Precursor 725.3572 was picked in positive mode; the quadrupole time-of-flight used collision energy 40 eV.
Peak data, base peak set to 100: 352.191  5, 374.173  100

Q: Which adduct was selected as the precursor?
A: [2M+Na]+
Q: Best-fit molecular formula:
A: C22H25NO3
Q: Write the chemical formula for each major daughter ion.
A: 374.173 C22H25NNaO3+
